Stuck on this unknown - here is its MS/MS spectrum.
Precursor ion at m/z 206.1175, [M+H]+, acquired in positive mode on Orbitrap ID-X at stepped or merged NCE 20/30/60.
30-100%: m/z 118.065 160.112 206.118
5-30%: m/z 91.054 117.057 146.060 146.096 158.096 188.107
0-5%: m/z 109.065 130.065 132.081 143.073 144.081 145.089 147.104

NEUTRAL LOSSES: H2O (water) to 188.107; CH2O2 (formic acid (or H2O + CO)) to 160.112; C2H4O2 (acetic acid) to 146.096; C4H8O2 (C4H8O2) to 118.065
FORMULA: C12H15NO2
SMILES: O=C(O)Cc1ccccc1N1CCCC1
NAME: 2-[2-(pyrrolidin-1-yl)phenyl]acetic acid
